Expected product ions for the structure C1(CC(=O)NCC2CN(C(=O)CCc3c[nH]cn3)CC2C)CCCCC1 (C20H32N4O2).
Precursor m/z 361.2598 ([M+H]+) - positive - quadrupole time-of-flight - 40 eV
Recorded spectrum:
| ProductMz | norm. int. | assignment |
| :--- | :--- | :--- |
| 81.0449 | 0.28 | C4H5N2+ |
| 95.0604 | 0.13 | C5H7N2+ |
| 96.0810 | 0.03 | C6H10N+ |
| 97.1014 | 0.07 | C7H13+ |
| 98.0966 | 0.27 | C6H12N+ |
| 115.1234 | 0.46 | C6H15N2+ |
| 123.0558 | 1.00 | C6H7N2O+ |
| 125.0962 | 0.02 | C8H13O+ |
| 138.1280 | 0.03 | C9H16N+ |
| 221.2016 | 0.05 | C14H25N2+ |
| 239.2124 | 0.37 | C14H27N2O+ |
